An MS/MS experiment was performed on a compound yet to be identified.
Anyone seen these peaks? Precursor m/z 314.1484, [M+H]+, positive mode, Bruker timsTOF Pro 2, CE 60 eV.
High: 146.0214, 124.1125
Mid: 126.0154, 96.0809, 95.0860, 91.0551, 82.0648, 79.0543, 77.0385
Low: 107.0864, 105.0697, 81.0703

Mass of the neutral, [M+H]+ basis: 314.1484 - 1.0073 = 313.1411 Da
Elemental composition C15H18F3N3O (+3.0 ppm, RDBE 7), picked from 34 formulas within 10 ppm.
Reading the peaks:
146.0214 C6H3F3N+, loss of C9H16N2O
126.0154 C6H2F2N+, loss of C9H17FN2O
124.1125 C8H14N+, loss of C7H5F3N2O
96.0809 C6H10N+, loss of C9H9F3N2O
79.0543 C6H7+, loss of C9H12F3N3O
Likely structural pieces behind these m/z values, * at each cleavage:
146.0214 *c1cc(C(F)(F)F)ccn1
124.1125 *C1CCC2(CC1)CC2N
Candidate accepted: NC1CC12CCC(NC(=O)c1cc(C(F)(F)F)ccn1)CC2, C15H18F3N3O.
